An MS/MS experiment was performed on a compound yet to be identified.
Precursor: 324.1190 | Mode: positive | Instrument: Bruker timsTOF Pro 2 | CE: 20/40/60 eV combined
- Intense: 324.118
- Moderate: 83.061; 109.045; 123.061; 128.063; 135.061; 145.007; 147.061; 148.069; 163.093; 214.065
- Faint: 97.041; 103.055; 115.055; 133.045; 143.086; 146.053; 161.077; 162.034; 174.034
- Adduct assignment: [M+H]+
- Propose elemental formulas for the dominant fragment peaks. 214.065 C8H12N3O2S+; 163.093 C11H12F+; 148.069 C10H9F+; 145.007 C4H5N2O2S+; 123.061 C8H8F+
- Key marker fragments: 109.045 = fluorobenzyl
- What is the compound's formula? C15H18FN3O2S
- Name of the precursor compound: 5-{[2-(4-fluoro-2-methylphenyl)pyrrolidin-1-yl]sulfonyl}-1-methyl-1H-pyrazole
- SMILES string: Cc1cc(F)ccc1C1CCCN1S(=O)(=O)c1ccnn1C
